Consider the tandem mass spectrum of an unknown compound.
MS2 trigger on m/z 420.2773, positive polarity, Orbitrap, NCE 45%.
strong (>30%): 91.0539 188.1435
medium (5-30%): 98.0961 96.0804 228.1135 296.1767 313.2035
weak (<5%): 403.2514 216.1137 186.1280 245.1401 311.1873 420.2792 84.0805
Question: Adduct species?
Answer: [M+H]+
Question: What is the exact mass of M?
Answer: 419.2685
Question: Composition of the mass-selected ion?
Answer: C25H34N5O+
Question: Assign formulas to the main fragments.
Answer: 403.2514 C25H31N4O+; 313.2035 C18H25N4O+; 296.1767 C18H22N3O+; 228.1135 C13H14N3O+; 188.1435 C13H18N+; 98.0961 C6H12N+; 96.0804 C6H10N+; 91.0539 C7H7+
Question: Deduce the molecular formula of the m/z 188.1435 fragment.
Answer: C13H18N+
Question: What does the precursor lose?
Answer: H3N (ammonia) to 403.2514
Question: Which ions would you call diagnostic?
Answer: 91.0539 = benzyl/tropylium
Question: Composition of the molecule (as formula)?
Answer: C25H33N5O
Question: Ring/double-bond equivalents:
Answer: 12
Question: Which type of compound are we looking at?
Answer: Organoheterocyclic compounds > Piperidines > Benzylpiperidines
Question: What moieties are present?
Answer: tertiary amine; urea; benzene ring; piperidine
Question: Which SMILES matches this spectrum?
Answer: CC1CN(CC2CCN(Cc3ccccc3)CC2)C(=O)N(c2cccc(C(=N)N)c2)C1
